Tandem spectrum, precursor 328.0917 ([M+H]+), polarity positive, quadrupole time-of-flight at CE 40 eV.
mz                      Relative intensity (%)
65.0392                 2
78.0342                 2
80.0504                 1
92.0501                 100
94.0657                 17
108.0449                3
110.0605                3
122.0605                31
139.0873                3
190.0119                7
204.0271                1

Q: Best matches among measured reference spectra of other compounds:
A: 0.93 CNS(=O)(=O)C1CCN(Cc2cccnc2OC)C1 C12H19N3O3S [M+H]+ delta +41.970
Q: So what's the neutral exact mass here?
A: 327.0831
Q: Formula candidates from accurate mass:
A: C17H14FN3OS (+0.8 ppm), C15H16F2NO3P (+2.6 ppm), C14H12F3N3O3 (+4.1 ppm), C10H19Cl2N5O3 (-6.3 ppm); 68 CHNOPSFCl formulas within 10 ppm
Q: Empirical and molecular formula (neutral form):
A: C14H12F3N3O3
Q: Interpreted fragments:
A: 190.0119 C7H3F3NO2+; 122.0605 C7H8NO+; 94.0657 C6H8N+
Q: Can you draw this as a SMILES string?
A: COc1ncccc1CNC(=O)c1ccc(C(F)(F)F)[nH]c1=O
